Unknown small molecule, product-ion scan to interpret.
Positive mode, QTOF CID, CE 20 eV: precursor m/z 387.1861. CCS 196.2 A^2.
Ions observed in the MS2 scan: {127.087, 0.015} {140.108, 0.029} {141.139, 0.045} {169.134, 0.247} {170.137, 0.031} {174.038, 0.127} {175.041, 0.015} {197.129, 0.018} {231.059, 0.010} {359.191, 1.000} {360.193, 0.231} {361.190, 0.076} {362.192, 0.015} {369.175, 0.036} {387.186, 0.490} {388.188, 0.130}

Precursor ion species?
[M+H]+
Neutral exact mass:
386.1776
Annotated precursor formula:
C20H27N4O2S+
NEUTRAL_LOSSES:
H2O (water) to 369.175; CO (carbon monoxide) to 359.191
Candidate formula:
C20H26N4O2S
Molecular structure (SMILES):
c1(C(NC(=O)CN2CCNC(=O)C2(C)CCC)c2ccccc2)nccs1
Record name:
2-(2-methyl-3-oxo-2-propylpiperazin-1-yl)-N-[phenyl(1,3-thiazol-2-yl)methyl]acetamide
